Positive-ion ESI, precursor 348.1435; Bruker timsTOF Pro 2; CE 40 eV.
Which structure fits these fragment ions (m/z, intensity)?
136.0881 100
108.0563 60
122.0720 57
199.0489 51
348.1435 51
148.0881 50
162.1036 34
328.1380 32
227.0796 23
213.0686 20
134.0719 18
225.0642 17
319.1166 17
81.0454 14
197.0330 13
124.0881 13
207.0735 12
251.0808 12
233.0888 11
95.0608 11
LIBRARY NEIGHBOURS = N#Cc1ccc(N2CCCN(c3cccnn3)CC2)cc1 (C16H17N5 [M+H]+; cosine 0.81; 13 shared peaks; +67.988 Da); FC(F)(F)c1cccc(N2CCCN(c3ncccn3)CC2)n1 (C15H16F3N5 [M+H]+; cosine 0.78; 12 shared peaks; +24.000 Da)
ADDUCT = [M+H]+
NEUTRAL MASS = 347.1358
FORMULA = C17H16F3N5
RDBE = 11
SMILES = N#Cc1ccc(N2CCCN(c3cccnn3)CC2)cc1C(F)(F)F
